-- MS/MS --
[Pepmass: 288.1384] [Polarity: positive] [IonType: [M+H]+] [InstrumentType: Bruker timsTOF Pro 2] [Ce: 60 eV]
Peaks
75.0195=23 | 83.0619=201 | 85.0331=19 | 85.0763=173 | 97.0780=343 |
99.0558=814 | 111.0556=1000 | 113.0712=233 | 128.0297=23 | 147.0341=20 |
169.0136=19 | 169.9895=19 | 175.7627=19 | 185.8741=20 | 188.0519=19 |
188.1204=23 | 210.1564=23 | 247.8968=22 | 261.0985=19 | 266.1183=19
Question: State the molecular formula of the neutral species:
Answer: C12H21N3O3S
Question: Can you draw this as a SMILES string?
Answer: CC1CC(CS(=O)(=O)N2CCN3C(=O)NCC3C2)C1
